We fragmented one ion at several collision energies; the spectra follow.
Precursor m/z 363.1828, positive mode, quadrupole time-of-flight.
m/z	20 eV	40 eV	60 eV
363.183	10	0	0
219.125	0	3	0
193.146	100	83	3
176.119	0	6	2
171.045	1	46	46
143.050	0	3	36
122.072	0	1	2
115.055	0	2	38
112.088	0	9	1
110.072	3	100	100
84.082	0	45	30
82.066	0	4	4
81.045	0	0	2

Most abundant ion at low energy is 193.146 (C10H17N4+); at high energy it is 110.072 (C5H8N3+).
Q: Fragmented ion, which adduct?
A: [M+H]+
Q: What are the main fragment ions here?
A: 193.146 C10H17N4+; 171.045 C11H7O2+; 143.050 C10H7O+; 115.055 C9H7+; 110.072 C5H8N3+; 84.082 C5H10N+
Q: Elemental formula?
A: C21H22N4O2
Q: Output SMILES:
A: CN(c1cccnn1)C1CCN(C(=O)c2ccc3ccccc3c2O)CC1
